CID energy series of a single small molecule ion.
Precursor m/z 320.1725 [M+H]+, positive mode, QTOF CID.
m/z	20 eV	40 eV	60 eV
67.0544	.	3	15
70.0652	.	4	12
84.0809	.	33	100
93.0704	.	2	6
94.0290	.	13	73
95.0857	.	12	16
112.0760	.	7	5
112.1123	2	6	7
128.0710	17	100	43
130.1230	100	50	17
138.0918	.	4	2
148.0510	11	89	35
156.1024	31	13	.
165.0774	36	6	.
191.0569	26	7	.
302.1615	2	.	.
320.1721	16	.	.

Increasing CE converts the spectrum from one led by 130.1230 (C7H16NO+) to one led by 84.0809 (C5H10N+).
Peak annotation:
191.0569 C8H7N4O2+; 165.0774 C7H9N4O+; 156.1024 C8H14NO2+; 148.0510 C7H6N3O+; 130.1230 C7H16NO+; 128.0710 C6H10NO2+; 95.0857 C7H11+; 94.0290 C5H4NO+
Chemical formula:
C15H21N5O3
Annotated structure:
O=C(NCc1nc(-c2ccco2)n[nH]1)N1CCCCC1CCO
